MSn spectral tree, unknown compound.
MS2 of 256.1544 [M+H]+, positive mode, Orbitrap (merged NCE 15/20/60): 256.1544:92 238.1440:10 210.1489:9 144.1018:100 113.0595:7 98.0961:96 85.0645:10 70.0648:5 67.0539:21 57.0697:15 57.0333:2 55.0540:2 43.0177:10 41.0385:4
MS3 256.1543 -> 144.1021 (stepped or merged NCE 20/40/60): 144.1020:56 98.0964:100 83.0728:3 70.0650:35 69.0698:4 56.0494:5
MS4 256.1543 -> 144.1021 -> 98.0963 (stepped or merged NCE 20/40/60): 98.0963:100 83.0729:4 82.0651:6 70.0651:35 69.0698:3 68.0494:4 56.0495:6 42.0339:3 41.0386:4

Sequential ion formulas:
C13H22NO4+ -(C6H8O2)-> C7H14NO2+ -(CH2O2)-> C6H12N+
{"formula": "C13H21NO4", "name": "3-methyl-1-(oxane-3-carbonyl)piperidine-2-carboxylic acid", "smiles": "CC1CCCN(C(=O)C2CCCOC2)C1C(=O)O"}
